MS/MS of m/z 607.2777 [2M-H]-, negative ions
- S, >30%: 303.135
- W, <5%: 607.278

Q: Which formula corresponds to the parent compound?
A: C16H20N2O4
Q: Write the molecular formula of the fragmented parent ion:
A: C32H39N4O8-
Q: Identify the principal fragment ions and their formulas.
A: 303.135 C16H19N2O4-
Q: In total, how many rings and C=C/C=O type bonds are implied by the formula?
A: 8
Q: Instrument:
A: Bruker timsTOF Pro 2
Q: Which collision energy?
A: 20 eV
Q: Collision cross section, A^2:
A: 241.6
